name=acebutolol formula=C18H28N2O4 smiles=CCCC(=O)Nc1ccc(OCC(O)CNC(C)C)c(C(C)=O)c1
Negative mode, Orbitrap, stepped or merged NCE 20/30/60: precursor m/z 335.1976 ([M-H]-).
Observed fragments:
# +++ (>30%)
176.035 [C9H6NO3-],219.089 [C12H13NO3-],335.196 [C18H27N2O4-]
# ++ (5-30%)
134.024,175.076 [C11H11O2-]
# + (<5%)
106.029,149.048 [C8H7NO2-],220.097 [C12H14NO3-],234.113 [C13H16NO3-]
